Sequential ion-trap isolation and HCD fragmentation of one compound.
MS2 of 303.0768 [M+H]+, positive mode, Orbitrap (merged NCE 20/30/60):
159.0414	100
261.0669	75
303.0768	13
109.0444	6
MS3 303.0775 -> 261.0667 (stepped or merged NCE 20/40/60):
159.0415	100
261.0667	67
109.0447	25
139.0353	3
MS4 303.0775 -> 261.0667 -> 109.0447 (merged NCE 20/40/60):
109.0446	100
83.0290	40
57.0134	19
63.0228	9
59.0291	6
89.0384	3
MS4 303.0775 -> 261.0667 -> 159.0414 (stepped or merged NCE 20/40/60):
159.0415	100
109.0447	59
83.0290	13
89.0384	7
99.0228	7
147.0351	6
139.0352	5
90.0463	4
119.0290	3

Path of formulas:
C13H14F3N2OS+ -(C2H2O)-> C11H12F3N2S+ -(C4H6F2N2S)-> C7H6F+
C13H14F3N2OS+ -(C2H2O)-> C11H12F3N2S+ -(C3H6N2S)-> C8H6F3+
formula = C13H13F3N2OS
smiles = CC(=O)N1CCN=C1SCc1cccc(C(F)(F)F)c1
